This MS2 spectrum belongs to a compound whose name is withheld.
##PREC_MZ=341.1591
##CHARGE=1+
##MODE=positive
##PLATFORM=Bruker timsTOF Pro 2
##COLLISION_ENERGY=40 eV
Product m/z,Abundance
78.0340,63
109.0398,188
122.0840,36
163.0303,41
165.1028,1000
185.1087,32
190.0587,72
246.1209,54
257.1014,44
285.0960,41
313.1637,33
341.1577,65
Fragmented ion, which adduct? [M+H]+. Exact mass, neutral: 340.1511. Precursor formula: C16H20F3N4O+. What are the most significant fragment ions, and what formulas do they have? 246.1209 C11H15F3N3+, 190.0587 C7H7F3N3+, 165.1028 C9H13N2O+, 109.0398 C5H5N2O+, 78.0340 C5H4N+. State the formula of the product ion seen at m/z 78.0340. C5H4N+. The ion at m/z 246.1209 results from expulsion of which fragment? C5H5NO. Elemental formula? C16H19F3N4O. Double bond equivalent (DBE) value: 8. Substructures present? amide; pyridine; pyrazole; trifluoromethyl. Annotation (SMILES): Cn1nc(C(C)(C)C)cc1C(=O)N(CC(F)(F)F)c1ccccn1.
